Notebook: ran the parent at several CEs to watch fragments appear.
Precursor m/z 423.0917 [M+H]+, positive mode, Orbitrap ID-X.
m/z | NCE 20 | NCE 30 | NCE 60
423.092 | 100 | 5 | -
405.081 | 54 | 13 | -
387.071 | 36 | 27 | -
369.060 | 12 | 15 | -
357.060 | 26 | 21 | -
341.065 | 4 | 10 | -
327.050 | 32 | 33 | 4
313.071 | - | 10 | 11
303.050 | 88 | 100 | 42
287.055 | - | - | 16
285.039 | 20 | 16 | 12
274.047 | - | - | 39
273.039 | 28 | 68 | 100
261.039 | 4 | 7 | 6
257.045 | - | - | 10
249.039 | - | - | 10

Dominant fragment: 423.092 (C19H19O11+) at low energy, 273.039 (C14H9O6+) at high energy.
Major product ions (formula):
405.081 C19H17O10+, 387.071 C19H15O9+, 369.060 C19H13O8+, 357.060 C18H13O8+, 327.050 C17H11O7+, 303.050 C15H11O7+, 287.055 C15H11O6+, 285.039 C15H9O6+
Best-fit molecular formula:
C19H18O11
Structure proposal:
OC1C(O)C(CO)OC(c2c(O)cc(O)c3c(=O)c4cc(O)c(O)cc4oc23)C1O
Can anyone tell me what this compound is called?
Isomangiferin
